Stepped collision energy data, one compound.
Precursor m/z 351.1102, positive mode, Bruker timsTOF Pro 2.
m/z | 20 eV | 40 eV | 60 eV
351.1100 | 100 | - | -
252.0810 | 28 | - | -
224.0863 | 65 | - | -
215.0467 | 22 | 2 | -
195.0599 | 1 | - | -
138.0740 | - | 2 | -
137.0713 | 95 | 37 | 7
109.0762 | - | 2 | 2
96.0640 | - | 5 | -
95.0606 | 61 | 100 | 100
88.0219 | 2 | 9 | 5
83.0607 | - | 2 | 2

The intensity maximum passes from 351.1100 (C13H18F3N4O2S+) at low energy to 95.0606 (C5H7N2+) at high energy.
What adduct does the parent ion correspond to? [M+H]+. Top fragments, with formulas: 252.0810 C11H14N3O2S+; 215.0467 C6H10F3N2OS+; 137.0713 C7H9N2O+; 95.0606 C5H7N2+. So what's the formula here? C13H17F3N4O2S. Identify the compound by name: 3-[3-(1-methyl-1H-pyrazol-4-yl)propanoyl]-N-(2,2,2-trifluoroethyl)-1,3-thiazolidine-4-carboxamide. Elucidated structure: Cn1cc(CCC(=O)N2CSCC2C(=O)NCC(F)(F)F)cn1.
